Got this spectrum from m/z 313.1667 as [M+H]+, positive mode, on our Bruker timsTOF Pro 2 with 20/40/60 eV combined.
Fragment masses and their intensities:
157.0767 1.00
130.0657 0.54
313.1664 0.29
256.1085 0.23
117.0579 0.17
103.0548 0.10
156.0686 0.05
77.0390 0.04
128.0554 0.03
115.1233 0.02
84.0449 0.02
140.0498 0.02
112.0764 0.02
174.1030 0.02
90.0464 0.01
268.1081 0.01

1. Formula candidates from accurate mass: C10H20N10S (+0.4 ppm), C17H20N4O2 (+2.6 ppm), C10H17FN10O (+7.5 ppm), C11H25ClN4O4 (+9.6 ppm), C14H21F5N2 (-9.8 ppm); 31 CHNOPSFCl formulas within 10 ppm
2. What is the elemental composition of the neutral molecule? C17H20N4O2
3. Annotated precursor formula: C17H21N4O2+
4. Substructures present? amide; lactam; benzene ring; pyrazole
5. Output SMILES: CCN1CC(C(=O)NCc2ccccc2-n2cccn2)CC1=O
